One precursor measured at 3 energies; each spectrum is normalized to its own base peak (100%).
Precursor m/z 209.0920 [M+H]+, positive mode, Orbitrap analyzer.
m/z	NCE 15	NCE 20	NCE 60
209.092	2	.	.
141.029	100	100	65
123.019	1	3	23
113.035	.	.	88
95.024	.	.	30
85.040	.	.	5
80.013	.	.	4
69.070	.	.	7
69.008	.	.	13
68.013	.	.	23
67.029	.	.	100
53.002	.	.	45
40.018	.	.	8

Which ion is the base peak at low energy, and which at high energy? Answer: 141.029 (C5H5N2O3+) and 67.029 (C3H3N2+), respectively.
Question: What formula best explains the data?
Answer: C10H12N2O3
Question: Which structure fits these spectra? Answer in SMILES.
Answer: O=C(O)c1ccc(OC2CCCC2)nn1
